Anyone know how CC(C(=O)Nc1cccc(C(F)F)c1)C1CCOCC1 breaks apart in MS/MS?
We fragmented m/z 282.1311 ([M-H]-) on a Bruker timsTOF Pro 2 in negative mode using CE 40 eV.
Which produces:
peak_mz | Abund
102.035 | 0.296
121.033 | 0.094
122.041 | 0.267
142.047 | 1.000
149.028 | 0.042
242.119 | 0.750
262.125 | 0.134
282.133 | 0.257
CCS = 168.9
